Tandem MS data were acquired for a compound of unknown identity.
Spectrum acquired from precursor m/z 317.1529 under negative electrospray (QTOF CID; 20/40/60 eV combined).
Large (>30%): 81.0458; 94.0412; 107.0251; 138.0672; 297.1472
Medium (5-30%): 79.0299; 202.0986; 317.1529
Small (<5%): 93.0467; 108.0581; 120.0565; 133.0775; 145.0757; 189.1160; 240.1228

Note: [M-H]- assumed; M = 317.1529 + 1.0073 = 318.1602 Da.
Against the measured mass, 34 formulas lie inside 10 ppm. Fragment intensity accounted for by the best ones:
C15H19FN6O -0.8 ppm, 100%
C12H20F2N6O2 -4.4 ppm, 96%
C13H24FN4O2P -6.0 ppm, 96%
Formula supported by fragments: C15H19FN6O, -0.8 ppm, RDBE 9.
Fragments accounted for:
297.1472 C15H17N6O-, loss of hydrogen fluoride (FH)
138.0672 C6H8N3O-, loss of C9H10FN3
107.0251 C5H3N2O-, loss of C10H15FN4
94.0412 C4H4N3-, loss of C11H14FN3O
81.0458 C4H5N2-, loss of C11H13FN4O
Compound: N-{[(2S,4S)-4-fluoro-1-(pyridazin-3-yl)pyrrolidin-2-yl]methyl}-N-methyl-2-(1H-pyrazol-5-yl)acetamide. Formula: C15H19FN6O. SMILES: CN(CC1CC(F)CN1c1cccnn1)C(=O)Cc1ccn[nH]1.
